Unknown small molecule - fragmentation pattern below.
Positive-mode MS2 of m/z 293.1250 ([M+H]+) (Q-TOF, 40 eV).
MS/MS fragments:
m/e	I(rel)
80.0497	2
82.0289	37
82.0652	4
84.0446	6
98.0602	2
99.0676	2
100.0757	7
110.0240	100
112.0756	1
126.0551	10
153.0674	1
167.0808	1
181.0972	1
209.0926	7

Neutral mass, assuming [M+H]+: 293.1250 - 1.0073 = 292.1177 Da.
Of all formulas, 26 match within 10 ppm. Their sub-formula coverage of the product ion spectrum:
C13H16N4O4 +1.9 ppm, 100%
C8H17ClN8O2 +4.9 ppm, 100%
C11H13FN8O -6.5 ppm, 99%
C12H19F2N2O2P +8.6 ppm, 100%
Fragment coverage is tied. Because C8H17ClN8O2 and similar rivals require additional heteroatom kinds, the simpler C13H16N4O4 is chosen (+1.9 ppm; RDBE 8).
Subformula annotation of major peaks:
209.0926 C10H13N2O3+, loss of C3H4N2O
126.0551 C6H8NO2+, loss of C7H9N3O2
110.0240 C5H4NO2+, loss of C8H13N3O2
100.0757 C5H10NO+, loss of C8H7N3O3; methylene-morpholinium
84.0446 C4H6NO+, loss of C9H11N3O3
82.0652 C5H8N+, loss of C8H9N3O4
82.0289 C4H4NO+, loss of C9H13N3O3
Candidate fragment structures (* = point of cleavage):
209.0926 *C1C(C)OCCN1C(=O)c1cc(C)no1
126.0551 *C(=O)N1CCOC(C)C1*
110.0240 *C(=O)c1cc(C)no1
100.0757 *C1C(C)OCCN1*
Identified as Cc1cc(C(=O)N2CCOC(C)C2c2nc(C)no2)on1 (molecular formula C13H16N4O4).
